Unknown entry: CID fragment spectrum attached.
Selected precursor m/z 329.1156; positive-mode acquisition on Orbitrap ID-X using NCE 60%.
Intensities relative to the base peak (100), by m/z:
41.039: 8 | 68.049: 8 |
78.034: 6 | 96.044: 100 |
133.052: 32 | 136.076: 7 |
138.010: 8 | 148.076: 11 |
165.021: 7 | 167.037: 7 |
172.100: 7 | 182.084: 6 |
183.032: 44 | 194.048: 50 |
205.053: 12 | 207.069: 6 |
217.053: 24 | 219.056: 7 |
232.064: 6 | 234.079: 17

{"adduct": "[M+H]+", "precursor_ion": "C17H18ClN4O+", "formula": "C17H17ClN4O", "smiles": "Cc1nc(N2CC(COc3cccnc3)C2)c(C#N)c(C)c1Cl"}
